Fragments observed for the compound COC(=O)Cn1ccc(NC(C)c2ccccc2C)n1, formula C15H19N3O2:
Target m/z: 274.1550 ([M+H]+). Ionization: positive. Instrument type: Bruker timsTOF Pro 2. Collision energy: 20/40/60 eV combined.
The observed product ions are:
ProductMz|intensity|label
182.093|100|C8H12N3O2+
119.086|56|C9H11+
96.056|54|C4H6N3+
274.155|41|C15H20N3O2+
156.077|40|C6H10N3O2+
91.055|25|C7H7+
122.072|19|C6H8N3+
117.071|14|C9H9+
CCS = 159.5
